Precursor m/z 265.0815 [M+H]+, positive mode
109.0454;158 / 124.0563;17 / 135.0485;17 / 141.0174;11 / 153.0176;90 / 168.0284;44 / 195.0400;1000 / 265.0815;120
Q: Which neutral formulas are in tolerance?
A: C8H16F3O4P (+1.5 ppm), C12H12N2O5 (-1.5 ppm), C5H15ClF2N6S (+2.6 ppm), C13H13FN2OS (+3.6 ppm), C7H15F3N2O3S (-5.0 ppm); 31 CHNOPSFCl formulas within 10 ppm
Q: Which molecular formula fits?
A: C13H13FN2OS
Q: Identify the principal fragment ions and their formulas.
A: 195.0400 C9H8FN2S+; 109.0454 C7H6F+
Q: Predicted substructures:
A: amide, benzene ring, thiazole, aryl fluoride
Q: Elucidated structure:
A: CC(C)C(=O)Nc1nc(-c2ccc(F)cc2)cs1
Q: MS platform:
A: Bruker timsTOF Pro 2
Q: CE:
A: 20/40/60 eV combined
Q: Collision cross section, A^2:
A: 159.4
